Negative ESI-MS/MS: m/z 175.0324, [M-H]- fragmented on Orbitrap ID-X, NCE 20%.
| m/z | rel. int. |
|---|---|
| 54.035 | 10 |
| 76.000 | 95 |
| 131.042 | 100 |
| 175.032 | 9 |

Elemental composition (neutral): C6H6F2N2O2. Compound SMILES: Cn1nc(C(F)F)cc1C(=O)O. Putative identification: 3-(DIFLUOROMETHYL)-1-METHYL-1H-PYRAZOLE-5-CARBOXYLIC ACID.
